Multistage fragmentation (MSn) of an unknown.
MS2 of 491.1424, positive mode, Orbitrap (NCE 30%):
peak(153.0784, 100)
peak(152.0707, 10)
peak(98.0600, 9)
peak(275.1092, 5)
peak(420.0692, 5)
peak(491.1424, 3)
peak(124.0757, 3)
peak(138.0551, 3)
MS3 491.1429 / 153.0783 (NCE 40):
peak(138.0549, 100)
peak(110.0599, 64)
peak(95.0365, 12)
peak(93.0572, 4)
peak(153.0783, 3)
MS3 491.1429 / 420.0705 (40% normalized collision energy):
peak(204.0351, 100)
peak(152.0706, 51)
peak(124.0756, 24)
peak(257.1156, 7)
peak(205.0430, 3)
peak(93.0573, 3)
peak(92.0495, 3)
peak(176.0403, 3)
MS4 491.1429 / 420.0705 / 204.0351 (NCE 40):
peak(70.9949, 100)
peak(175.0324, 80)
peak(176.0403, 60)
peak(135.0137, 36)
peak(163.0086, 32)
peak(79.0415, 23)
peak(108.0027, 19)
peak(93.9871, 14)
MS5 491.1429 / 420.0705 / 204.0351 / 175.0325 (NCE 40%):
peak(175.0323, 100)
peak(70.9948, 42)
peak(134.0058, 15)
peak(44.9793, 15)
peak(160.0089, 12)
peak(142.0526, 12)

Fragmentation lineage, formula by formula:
C22H27N4O5S2+, minus C14H16N3O3S2 gives C8H11NO2+
C22H27N4O5S2+, minus C4H9N gives C18H18N3O5S2+
1. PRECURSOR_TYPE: [M+H]+
2. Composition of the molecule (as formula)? C22H26N4O5S2
3. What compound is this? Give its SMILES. COc1ccc(NS(=O)(=O)c2cc(-c3nc(C)c(C(=O)N4CCCC4)s3)n(C)c2)c(OC)c1
